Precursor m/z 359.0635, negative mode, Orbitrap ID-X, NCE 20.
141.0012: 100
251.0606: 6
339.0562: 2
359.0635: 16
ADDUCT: [M-H]-
FORMULA: C13H14F2N4O4S
GROUPS: carboxylic acid; sulfonamide; benzene ring
SMILES: OC(=O)c1ccc(S(=O)(=O)N(C)Cc2ncnn2CC(F)F)cc1
